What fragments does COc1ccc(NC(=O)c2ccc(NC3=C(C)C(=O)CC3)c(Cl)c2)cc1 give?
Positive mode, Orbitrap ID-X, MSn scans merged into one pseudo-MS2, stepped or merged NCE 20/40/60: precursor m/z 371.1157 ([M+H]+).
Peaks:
ions = [
    (371.1159, 31),
    (253.0505, 9),
    (248.0476, 100),
    (221.0606, 82),
    (185.0838, 22),
    (184.0760, 14),
    (178.0421, 11),
    (177.0342, 9),
    (157.0887, 8),
    (156.0809, 14),
    (143.0730, 10),
    (138.9946, 8)
]
